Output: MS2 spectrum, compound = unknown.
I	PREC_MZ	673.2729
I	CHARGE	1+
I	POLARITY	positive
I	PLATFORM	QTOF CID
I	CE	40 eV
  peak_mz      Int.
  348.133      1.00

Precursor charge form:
[2M+Na]+
What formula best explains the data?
C18H19N3O3
Proposed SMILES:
Cc1cc(C2CCCN2C(=O)COc2ccc(CC#N)cc2)no1
Which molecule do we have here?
2-(4-{2-[2-(5-methyl-1,2-oxazol-3-yl)pyrrolidin-1-yl]-2-oxoethoxy}phenyl)acetonitrile
